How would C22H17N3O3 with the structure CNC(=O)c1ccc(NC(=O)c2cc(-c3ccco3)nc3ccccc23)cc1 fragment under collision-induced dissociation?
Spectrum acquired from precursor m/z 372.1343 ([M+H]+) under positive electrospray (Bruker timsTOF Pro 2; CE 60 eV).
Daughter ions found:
115.0547 2
121.0760 3
128.0498 3
139.0545 12
140.0499 11
140.0620 4
166.0652 77
167.0731 100
184.0763 3
194.0603 30
195.0681 56
212.0723 4
CCS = 193.4
